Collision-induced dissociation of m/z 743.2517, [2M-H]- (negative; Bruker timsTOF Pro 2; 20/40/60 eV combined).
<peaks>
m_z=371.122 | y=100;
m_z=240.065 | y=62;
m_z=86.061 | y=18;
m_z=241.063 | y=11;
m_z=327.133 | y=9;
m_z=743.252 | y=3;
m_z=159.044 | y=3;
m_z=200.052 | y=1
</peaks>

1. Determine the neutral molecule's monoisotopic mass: 372.1297
2. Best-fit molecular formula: C17H19F3N2O4
3. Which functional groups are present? carboxylic acid, amide, lactam, benzene ring, trifluoromethyl
4. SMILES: N1(Cc2ccccc2C(F)(F)F)CC(NC(=O)C(C)(C)C(=O)O)CC1=O
5. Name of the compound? 2,2-dimethyl-2-[(5-oxo-1-{[2-(trifluoromethyl)phenyl]methyl}pyrrolidin-3-yl)carbamoyl]acetic acid
